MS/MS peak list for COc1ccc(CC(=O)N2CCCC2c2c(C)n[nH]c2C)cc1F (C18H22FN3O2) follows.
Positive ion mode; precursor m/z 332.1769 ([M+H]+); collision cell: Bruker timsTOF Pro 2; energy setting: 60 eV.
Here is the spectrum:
mass_to_charge = 70.065 | rel = 72
mass_to_charge = 77.039 | rel = 19
mass_to_charge = 93.058 | rel = 12
mass_to_charge = 94.065 | rel = 9
mass_to_charge = 97.077 | rel = 8
mass_to_charge = 105.034 | rel = 13
mass_to_charge = 108.081 | rel = 6
mass_to_charge = 109.045 | rel = 5
mass_to_charge = 109.076 | rel = 15
mass_to_charge = 133.076 | rel = 10
mass_to_charge = 139.056 | rel = 100
mass_to_charge = 149.107 | rel = 8
